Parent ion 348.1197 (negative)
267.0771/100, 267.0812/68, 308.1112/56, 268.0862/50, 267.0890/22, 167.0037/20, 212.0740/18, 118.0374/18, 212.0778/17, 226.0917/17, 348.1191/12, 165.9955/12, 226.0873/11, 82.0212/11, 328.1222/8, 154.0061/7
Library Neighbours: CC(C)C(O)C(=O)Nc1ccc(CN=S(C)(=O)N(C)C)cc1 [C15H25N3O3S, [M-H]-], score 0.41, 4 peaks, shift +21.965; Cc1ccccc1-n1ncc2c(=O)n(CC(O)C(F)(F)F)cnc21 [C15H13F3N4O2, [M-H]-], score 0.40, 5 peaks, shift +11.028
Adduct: [M-H]-
Neutral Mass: 349.1272
Formula: C14H21F2N3O3S
Smiles: CC(C)N(C)S(=O)(=O)c1ccc(CNC(=O)NCC(F)F)cc1
Instrument: Bruker timsTOF Pro 2
Collision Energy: stepped 20/40/60 eV
Ccs: 181.7
